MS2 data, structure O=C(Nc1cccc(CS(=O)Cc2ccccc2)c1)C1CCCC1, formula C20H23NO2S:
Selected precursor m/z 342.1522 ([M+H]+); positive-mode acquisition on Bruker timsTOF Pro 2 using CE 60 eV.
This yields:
69.070 31 C5H9+
77.038 20 C6H5+
79.054 26 C6H7+
91.055 93 C7H7+
105.070 13
106.065 100 C7H8N+
108.081 9 C7H10N+
129.070 13
Collision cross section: 183.2
